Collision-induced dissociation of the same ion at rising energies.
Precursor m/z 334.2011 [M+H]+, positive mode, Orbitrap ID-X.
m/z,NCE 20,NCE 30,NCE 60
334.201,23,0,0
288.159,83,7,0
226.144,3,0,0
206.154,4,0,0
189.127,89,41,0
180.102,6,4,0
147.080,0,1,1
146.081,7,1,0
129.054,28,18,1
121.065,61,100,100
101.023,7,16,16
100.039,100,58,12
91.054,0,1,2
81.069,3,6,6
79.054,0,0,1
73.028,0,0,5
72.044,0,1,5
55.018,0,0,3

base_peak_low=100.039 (C4H6NO2+); base_peak_high=121.065 (C8H9O+)
{"fragments": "288.159 C17H22NO3+, 189.127 C13H17O+, 129.054 C6H9O3+, 121.065 C8H9O+, 101.023 C4H5O3+, 100.039 C4H6NO2+", "formula": "C19H27NO4", "smiles": "CCOC(=O)CCC(=O)NCC1(c2ccc(OC)cc2)CCCC1"}
